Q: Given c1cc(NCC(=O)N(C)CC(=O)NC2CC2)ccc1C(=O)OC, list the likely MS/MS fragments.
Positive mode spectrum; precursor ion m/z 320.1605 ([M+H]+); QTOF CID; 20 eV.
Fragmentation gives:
129.103 100 C6H13N2O+
100.040 44 C4H6NO2+
164.071 35 C9H10NO2+
263.103 31 C13H15N2O4+
288.134 22 C15H18N3O3+
72.044 14 C3H6NO+
235.108 6 C12H15N2O3+
169.102 2
